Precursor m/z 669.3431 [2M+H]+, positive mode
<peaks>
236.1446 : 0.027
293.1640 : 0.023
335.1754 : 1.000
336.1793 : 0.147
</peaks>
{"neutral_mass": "334.1681", "formula": "C21H22N2O2", "precursor_ion": "C42H45N4O4+", "fragments": "335.1754 C21H23N2O2+", "groups": "amide, benzene ring", "smiles": "C12c3ccccc3C(CC1CNC(=O)CNC(C)=O)c1ccccc12", "instrument": "Bruker timsTOF Pro 2", "collision_energy": "20 eV", "ccs": "261.2"}
